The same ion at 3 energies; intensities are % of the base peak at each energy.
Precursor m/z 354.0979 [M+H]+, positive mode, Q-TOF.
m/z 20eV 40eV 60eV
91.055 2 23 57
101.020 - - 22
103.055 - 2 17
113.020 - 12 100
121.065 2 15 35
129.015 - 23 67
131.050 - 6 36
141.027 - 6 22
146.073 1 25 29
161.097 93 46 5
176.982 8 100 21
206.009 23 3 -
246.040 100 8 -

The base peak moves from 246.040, C10H10F2NO2S+, at the lowest energy to 113.020, C6H3F2+, at the highest.
fragments: 246.040 C10H10F2NO2S+; 206.009 C7H6F2NO2S+; 176.982 C6H3F2O2S+; 146.073 C10H10O+; 131.050 C9H7O+; 113.020 C6H3F2+; 103.055 C8H7+; 91.055 C7H7+
formula: C17H17F2NO3S
smiles: COc1ccccc1C1CCN(S(=O)(=O)c2c(F)cccc2F)C1
